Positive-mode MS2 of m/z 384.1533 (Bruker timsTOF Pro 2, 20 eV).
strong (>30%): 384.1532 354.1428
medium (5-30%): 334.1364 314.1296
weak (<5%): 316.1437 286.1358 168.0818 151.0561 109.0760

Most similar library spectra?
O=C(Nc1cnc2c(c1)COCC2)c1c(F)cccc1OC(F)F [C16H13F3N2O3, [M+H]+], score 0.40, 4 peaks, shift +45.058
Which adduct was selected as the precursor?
[M+H]+
Formula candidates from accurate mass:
C18H20F3N3O3 (+0.9 ppm), C12H26Cl2F3N5O (-1.6 ppm), C12H21F3N7O2P (+3.6 ppm), C9H25F3N7O2PS (-5.2 ppm), C14H27Cl2N5O3 (-8.0 ppm); 99 CHNOPSFCl formulas within 10 ppm
Formula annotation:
C18H20F3N3O3
Structural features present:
amide, benzene ring, pyrazole, aryl fluoride
SMILES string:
Cc1nn(C(F)F)c(C)c1CC(=O)NCCc1cc(F)cc2c1OCOC2
